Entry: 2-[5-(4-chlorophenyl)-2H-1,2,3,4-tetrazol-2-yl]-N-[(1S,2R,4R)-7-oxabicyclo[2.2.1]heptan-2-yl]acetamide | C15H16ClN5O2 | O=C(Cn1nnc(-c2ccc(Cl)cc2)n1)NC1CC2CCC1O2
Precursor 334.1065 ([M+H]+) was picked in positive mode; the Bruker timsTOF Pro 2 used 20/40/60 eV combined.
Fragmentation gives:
mass,intensity
334.106,1.00
79.054,0.24
291.089,0.17
138.009,0.09
91.055,0.09
154.088,0.08
288.089,0.07
197.108,0.07
CCS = 266.9
